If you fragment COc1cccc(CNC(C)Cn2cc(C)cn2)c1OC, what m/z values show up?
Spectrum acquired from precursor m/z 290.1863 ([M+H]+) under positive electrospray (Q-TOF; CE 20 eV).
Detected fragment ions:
Big peaks (above 30% of base peak): m/z 136.0524 151.0759
Mid-size peaks (5-30%): m/z 208.1340 233.1289 290.1872
